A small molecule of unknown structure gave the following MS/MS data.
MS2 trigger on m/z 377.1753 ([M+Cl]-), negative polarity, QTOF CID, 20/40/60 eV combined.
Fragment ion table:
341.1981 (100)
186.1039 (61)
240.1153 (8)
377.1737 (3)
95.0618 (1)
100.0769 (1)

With [M+Cl]- as the ion type, we get M = 377.1753 - 34.9694 = 342.2059.
Mass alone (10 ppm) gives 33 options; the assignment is C19H26N4O2, error +0.9 ppm, RDBE 9.
So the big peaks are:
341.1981 C19H25N4O2-, loss of hydrogen chloride (ClH)
186.1039 C11H12N3-, loss of C8H14ClNO2
Substructure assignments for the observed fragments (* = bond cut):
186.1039 *Nc1cccc(-n2nc(C)cc2C)c1
Conclusion: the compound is Cc1cc(C)n(-c2cccc(NC(=O)CCNC(=O)C(C)(C)C)c2)n1, formula C19H26N4O2.
